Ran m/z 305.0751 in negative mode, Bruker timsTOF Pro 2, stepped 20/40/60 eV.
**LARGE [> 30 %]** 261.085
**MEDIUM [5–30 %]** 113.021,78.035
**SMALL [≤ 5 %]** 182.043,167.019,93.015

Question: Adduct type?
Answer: [M-H]-
Question: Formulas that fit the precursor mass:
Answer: C10H18N4O3S2 (+1.1 ppm), C15H12F2N2O3 (+2.5 ppm), C14H17ClF2O3 (-3.4 ppm), C11H18ClF3O4 (-7.2 ppm), C10H10F4N6O (-9.3 ppm); 62 CHNOPSFCl formulas within 10 ppm
Question: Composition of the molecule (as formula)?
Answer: C15H12F2N2O3
Question: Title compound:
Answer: 6-{[1-(3,4-difluorophenyl)ethyl]carbamoyl}pyridine-2-carboxylic acid
Question: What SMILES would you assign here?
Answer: CC(NC(=O)c1cccc(C(=O)O)n1)c1ccc(F)c(F)c1
